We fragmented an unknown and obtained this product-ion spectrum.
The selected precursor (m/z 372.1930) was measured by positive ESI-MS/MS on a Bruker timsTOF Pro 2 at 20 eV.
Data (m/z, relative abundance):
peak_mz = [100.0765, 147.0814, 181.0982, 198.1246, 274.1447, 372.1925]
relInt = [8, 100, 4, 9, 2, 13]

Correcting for [M+H]+, the parent compound comes out at 372.1930 - 1.0073 = 371.1857 Da.
Even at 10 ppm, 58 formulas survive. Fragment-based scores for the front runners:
C17H26FN3O5 +0.2 ppm, 100%
C13H25N9O2S +1.4 ppm, 100%
C20H25N3O4 +3.3 ppm, 100%
C10H23F2N9O4 +4.4 ppm, 100%
Rather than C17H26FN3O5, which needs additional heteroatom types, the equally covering C20H25N3O4 is selected (+3.3 ppm, RDBE 10).
What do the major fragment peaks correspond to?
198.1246 C9H16N3O2+, loss of C11H10O2
181.0982 C9H13N2O2+, loss of C11H13NO2
147.0814 C10H11O+, loss of C10H15N3O3
100.0765 C5H10NO+, loss of C15H16N2O3
Candidate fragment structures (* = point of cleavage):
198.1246 *NC1(c2nc(CC)no2)CCOCC1
181.0982 *C1(c2nc(CC)no2)CCOCC1
147.0814 *C1CCc2cccc(OC)c21
100.0765 *NC1(*)CCOCC1
So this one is N-[4-(3-ethyl-1,2,4-oxadiazol-5-yl)oxan-4-yl]-7-methoxy-2,3-dihydro-1H-indene-1-carboxamide, C20H25N3O4, with SMILES CCc1noc(C2(NC(=O)C3CCc4cccc(OC)c43)CCOCC2)n1.
